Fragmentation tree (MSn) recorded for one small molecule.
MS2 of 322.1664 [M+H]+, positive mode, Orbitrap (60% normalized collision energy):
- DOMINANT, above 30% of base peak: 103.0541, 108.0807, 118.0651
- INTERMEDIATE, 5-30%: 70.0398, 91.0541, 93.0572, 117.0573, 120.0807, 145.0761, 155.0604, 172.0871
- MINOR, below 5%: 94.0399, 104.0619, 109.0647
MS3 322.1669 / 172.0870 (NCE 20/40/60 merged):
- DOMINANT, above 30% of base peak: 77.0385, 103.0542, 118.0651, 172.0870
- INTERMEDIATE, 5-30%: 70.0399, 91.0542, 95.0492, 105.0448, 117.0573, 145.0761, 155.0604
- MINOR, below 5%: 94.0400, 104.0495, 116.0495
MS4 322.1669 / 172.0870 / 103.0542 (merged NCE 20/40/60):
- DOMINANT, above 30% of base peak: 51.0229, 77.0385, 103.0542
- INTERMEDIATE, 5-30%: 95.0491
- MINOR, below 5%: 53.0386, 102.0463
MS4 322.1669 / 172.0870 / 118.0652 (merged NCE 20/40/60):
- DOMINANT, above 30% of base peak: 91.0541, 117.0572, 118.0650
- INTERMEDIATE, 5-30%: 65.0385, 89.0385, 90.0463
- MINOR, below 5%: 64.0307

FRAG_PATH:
C18H20N5O+, minus C8H10N2O gives C10H10N3+, minus C2H3N3 gives C8H7+
C18H20N5O+, minus C8H10N2O gives C10H10N3+, minus C2H2N2 gives C8H8N+
Formula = C18H19N5O
Smiles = Cc1cccc(NC(=O)NC(Cn2nccn2)c2ccccc2)c1
